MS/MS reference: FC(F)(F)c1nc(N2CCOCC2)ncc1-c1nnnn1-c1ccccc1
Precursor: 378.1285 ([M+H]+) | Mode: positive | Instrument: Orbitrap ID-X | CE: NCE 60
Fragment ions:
SMALL (up to 5%):
53.038, 225.057
MEDIUM (5 to 30%):
65.038, 77.038, 92.049, 105.044, 218.052, 220.069, 239.073, 245.063, 250.058, 259.079, 265.075, 330.116
LARGE (over 30%):
95.049, 335.111
